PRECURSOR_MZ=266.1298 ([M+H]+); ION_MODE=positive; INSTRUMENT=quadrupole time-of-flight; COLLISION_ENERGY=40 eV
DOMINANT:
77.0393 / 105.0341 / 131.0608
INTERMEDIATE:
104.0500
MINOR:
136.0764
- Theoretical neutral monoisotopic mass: 265.1215
- Candidate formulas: C13H16FN3O2 (-0.5 ppm), C16H15N3O (+3.8 ppm), C12H21ClFNO2 (-7.4 ppm), C13H19N3OS (-8.9 ppm), C9H12FN9 (+9.6 ppm); 13 CHNOPSFCl formulas within 10 ppm
- What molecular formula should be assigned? C16H15N3O
- Enter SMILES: CN(Cc1nc2ccccc2[nH]1)C(=O)c1ccccc1
- Identify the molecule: N-[(1H-1,3-benzodiazol-2-yl)methyl]-N-methylbenzamide
